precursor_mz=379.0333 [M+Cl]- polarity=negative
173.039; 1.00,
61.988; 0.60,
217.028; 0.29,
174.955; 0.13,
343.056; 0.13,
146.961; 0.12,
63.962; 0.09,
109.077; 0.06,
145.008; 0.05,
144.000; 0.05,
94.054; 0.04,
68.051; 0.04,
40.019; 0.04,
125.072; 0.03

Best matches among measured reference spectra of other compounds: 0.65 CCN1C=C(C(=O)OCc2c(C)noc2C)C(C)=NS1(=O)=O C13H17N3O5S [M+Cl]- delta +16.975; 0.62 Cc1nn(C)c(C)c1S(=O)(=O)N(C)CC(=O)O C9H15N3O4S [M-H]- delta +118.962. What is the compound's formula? C14H14F2N2O4S. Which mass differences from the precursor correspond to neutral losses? ClH (hydrogen chloride) to 343.056. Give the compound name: 3,5-DIFLUOROBENZYL 2-ETHYL-5-METHYL-2H-1,2,6-THIADIAZINE-4-CARBOXYLATE 1,1-DIOXIDE. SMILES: CCN1C=C(C(=O)OCc2cc(F)cc(F)c2)C(C)=NS1(=O)=O. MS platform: Orbitrap ID-X, MSn scans merged into one pseudo-MS2. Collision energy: merged NCE 15/20/40/60.
